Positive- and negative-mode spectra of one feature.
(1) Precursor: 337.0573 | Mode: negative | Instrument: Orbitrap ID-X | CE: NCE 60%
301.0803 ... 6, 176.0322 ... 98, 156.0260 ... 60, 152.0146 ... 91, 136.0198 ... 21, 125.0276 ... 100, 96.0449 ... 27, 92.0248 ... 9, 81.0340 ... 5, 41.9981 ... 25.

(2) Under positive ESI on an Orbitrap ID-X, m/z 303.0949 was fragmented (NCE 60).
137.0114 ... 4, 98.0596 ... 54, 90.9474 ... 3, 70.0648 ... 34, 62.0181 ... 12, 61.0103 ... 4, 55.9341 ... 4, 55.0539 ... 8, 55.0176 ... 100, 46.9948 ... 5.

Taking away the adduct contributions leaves 302.0879 from 337.0573 as [M+Cl]-, 302.0876 from 303.0949 as [M+H]+.
{"formula": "C13H13F3N2O3", "fragments": "from the [M+Cl]- precursor, 301.0803 C13H12F3N2O3-; 96.0449 C5H6NO-; 81.0340 C5H5O-; 41.9981 CNO-", "smiles": "O=C1CCCC(C(=O)Nc2ccc(OC(F)F)c(F)c2)N1"}
